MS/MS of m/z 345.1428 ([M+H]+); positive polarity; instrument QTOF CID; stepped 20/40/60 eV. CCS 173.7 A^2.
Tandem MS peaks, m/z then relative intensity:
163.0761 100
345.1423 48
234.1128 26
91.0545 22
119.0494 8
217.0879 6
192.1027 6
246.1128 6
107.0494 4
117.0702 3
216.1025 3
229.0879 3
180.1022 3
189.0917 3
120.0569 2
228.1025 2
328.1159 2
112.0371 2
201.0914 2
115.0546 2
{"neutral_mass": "344.1348", "precursor_ion": "C16H20F3N2O3+", "fragments": "246.1128 C14H16NO3+; 234.1128 C13H16NO3+; 217.0879 C13H13O3+; 119.0494 C8H7O+; 117.0702 C9H9+; 107.0494 C7H7O+; 91.0545 C7H7+", "diagnostic_ions": "107.0494 = hydroxybenzyl; 91.0545 = benzyl/tropylium", "formula": "C16H19F3N2O3", "rdbe": "7", "groups": "amide; tertiary amine; benzene ring; trifluoromethyl", "smiles": "O=C(NCCc1ccc2c(c1)OCCO2)C1CN(CC(F)(F)F)C1"}
